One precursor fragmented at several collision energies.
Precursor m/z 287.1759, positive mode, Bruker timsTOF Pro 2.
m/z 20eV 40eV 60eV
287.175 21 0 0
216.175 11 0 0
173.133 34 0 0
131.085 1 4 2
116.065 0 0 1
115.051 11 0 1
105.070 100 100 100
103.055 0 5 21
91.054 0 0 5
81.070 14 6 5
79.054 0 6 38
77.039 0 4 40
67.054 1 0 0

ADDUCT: [M+H-NH3]+
FRAGMENTS: 216.175 C15H22N+, 173.133 C13H17+, 115.051 C4H7N2O2+, 105.070 C8H9+, 103.055 C8H7+, 81.070 C6H9+, 79.054 C6H7+, 77.039 C6H5+
FORMULA: C17H25N3O2
SMILES: c1c(C)cccc1C1(CNC(C)C(=O)NC(N)=O)CCCC1
